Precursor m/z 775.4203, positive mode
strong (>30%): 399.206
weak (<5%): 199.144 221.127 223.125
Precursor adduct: [2M+Na]+. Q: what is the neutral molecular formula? C21H29FN2O3. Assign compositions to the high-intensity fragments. 221.127 C12H17N2O2+. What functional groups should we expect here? amide; benzene ring; piperidine; aryl fluoride. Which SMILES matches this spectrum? CCCC(=O)N1CCCC(C(=O)NC2(c3ccc(F)cc3)CCOCC2)C1. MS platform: Bruker timsTOF Pro 2. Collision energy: 60 eV. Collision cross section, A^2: 264.9.
